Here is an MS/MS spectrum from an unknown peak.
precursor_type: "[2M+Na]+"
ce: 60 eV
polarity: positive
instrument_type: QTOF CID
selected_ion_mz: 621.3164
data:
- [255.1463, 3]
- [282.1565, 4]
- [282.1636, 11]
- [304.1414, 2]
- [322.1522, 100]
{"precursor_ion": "C34H42N6NaO4+", "formula": "C17H21N3O2", "rdbe": "9", "smiles": "CCCn1cc(C(=O)N2CCc3ccccc3C2CO)cn1"}
